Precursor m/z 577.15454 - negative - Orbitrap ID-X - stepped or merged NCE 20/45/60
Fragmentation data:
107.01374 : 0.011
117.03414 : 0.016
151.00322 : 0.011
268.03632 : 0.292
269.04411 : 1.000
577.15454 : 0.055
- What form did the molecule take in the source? [M-H]-
- Assigned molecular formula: C27H30O14
- Predicted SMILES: CC1OC(Oc2ccc(-c3cc(=O)c4c(O)cc(OC5OC(CO)C(O)C(O)C5O)cc4o3)cc2)C(O)C(O)C1O
